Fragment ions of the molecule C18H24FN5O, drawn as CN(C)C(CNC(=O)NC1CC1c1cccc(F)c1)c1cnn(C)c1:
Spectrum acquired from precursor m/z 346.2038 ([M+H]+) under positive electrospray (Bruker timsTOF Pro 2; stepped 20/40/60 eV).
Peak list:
| mz | height | Annotation |
| :-: | :-: | :-: |
| 301.1466 | 100 | C16H18FN4O+ |
| 124.0873 | 93 | C6H10N3+ |
| 152.0875 | 86 | C9H11FN+ |
| 135.0610 | 31 | C9H8F+ |
| 109.0452 | 28 | C7H6F+ |
| 150.0667 | 25 | C7H8N3O+ |
| 95.0608 | 20 | C5H7N2+ |
| 115.0553 | 13 |  |
| 97.0769 | 9 | C5H9N2+ |
| 83.0606 | 8 | C4H7N2+ |
| 133.0453 | 8 | C9H6F+ |
| 346.2050 | 4 | C18H25FN5O+ |
| 179.0933 | 4 | C8H11N4O+ |
